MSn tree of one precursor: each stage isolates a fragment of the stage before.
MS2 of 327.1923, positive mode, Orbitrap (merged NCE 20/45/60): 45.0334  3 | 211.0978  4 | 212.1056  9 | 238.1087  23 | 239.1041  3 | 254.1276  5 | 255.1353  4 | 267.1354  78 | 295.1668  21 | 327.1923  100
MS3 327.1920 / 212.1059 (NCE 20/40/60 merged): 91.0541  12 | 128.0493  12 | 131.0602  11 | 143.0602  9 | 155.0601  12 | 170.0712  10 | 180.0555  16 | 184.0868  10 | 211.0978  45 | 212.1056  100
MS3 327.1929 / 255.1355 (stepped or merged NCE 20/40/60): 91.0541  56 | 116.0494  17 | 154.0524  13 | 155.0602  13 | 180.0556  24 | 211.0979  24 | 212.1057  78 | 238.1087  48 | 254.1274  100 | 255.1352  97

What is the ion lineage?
C17H23N6O+, minus C4H8O gives C13H15N6+
1. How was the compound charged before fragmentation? [M+H]+
2. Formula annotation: C17H22N6O
3. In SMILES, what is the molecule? COCCCNc1nc(Nc2ccccc2C)c2cnn(C)c2n1
